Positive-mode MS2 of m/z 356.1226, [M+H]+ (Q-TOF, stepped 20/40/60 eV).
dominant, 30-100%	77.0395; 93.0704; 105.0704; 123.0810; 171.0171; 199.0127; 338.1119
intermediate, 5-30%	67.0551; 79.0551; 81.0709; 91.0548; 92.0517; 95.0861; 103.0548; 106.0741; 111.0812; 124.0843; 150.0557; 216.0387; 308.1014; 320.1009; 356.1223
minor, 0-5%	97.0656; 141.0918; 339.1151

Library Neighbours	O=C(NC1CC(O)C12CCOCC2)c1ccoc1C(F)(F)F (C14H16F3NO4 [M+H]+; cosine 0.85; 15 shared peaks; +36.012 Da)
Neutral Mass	355.1144
Formula	C16H16F3N3O3
Fragments	338.1119 C16H15F3N3O2+; 308.1014 C15H13F3N3O+; 171.0171 C7H2F3N2+; 123.0810 C8H11O+; 105.0704 C8H9+; 95.0861 C7H11+; 93.0704 C7H9+; 91.0548 C7H7+
Rdbe	9
Smiles	N#Cc1cc(C(=O)NC2CC(O)C23CCOCC3)cnc1C(F)(F)F
